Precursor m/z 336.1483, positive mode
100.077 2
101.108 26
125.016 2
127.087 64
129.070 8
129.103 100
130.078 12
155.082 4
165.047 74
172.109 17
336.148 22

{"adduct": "[M+H]+", "formula": "C17H22ClN3O2", "precursor_ion": "C17H23ClN3O2+", "groups": "lactam, urea, benzene ring, piperazine, aryl chloride", "smiles": "CCN1CCN(C(=O)NC2CC(c3ccc(Cl)cc3)C2)CC1=O", "instrument": "Bruker timsTOF Pro 2", "collision_energy": "20 eV", "ccs": "256.9"}
